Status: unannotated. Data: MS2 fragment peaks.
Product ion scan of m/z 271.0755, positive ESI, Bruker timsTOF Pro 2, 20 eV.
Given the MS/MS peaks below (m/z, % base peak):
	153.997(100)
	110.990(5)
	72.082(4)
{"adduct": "[M+H]+", "neutral_mass": "270.0674", "fragments": "153.997 C6H4NO2S+; 110.990 C5H3OS+; 72.082 C4H10N+", "formula": "C11H14N2O4S", "groups": "carboxylic acid; amide; thiophene", "smiles": "OC(=O)CN(CCC)C(=O)c1ccc(C(N)=O)s1"}
